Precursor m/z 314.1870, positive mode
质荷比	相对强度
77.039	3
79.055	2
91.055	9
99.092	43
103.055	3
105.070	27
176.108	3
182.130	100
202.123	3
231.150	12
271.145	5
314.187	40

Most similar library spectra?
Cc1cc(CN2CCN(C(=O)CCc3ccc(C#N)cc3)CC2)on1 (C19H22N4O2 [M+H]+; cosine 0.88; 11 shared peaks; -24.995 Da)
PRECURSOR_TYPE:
[M+H]+
Which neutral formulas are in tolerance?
C12H29Cl2N5 (-0.9 ppm), C18H23N3O2 (+2.2 ppm), C17H28ClNO2 (-3.6 ppm), C11H20FN9O (+7.1 ppm), C11H28N3O5P (+9.8 ppm); 25 CHNOPSFCl formulas within 10 ppm
Molecular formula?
C18H23N3O2
Groups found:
amide, tertiary amine, benzene ring, piperazine
Annotated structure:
Cc1cc(CN2CCN(C(=O)CCc3ccccc3)CC2)no1
MS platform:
Bruker timsTOF Pro 2
Collision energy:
20/40/60 eV combined
Collision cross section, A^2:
172.7
